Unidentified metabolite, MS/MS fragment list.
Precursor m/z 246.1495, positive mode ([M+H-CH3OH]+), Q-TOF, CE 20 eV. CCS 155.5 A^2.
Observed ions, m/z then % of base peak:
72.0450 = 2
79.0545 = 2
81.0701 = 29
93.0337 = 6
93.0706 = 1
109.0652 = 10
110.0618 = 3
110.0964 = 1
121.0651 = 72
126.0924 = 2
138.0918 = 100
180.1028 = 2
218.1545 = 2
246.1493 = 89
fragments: 138.0918 C8H12NO+; 121.0651 C8H9O+; 109.0652 C7H9O+; 93.0337 C6H5O+; 81.0701 C6H9+
formula: C16H23NO3
groups: ester; amide; methoxy
smiles: C1(C(=O)OC)C2CCC(C2)C1NC(=O)C1CC=CCC1
name: methyl 3-(cyclohex-3-ene-1-amido)bicyclo[2.2.1]heptane-2-carboxylate
